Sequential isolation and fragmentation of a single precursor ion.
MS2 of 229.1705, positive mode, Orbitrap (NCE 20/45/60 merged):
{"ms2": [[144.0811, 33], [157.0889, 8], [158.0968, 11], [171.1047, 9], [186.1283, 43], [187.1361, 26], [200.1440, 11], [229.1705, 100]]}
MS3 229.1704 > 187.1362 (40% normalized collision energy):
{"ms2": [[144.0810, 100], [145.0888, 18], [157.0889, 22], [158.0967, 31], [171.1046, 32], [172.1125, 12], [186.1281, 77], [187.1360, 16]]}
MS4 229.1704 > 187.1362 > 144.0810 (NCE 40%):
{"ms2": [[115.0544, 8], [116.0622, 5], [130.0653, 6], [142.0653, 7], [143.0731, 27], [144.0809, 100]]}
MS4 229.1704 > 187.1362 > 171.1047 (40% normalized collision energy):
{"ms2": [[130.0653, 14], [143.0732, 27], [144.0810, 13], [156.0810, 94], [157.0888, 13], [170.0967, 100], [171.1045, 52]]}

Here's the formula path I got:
C15H21N2+ -(C2H4N)-> C13H17N+ -(C3H7)-> C10H10N+
C15H21N2+ -(C2H4N)-> C13H17N+ -(CH4)-> C12H13N+
ADDUCT: [M+H]+
FORMULA: C15H20N2
NAME: Vabicaserin
SMILES: c1cc2c3c(c1)C1CCCC1CN3CCNC2
